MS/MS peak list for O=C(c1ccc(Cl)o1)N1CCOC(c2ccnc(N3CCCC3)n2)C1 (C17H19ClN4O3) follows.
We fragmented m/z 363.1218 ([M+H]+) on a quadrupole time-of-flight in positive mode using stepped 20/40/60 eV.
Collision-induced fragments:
72.9848 2
108.0569 3
127.9908 8
128.9749 56
150.0673 12
164.1193 2
172.0169 40
190.0987 6
192.1143 29
292.0843 2
363.1219 100
Collision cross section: 185.7
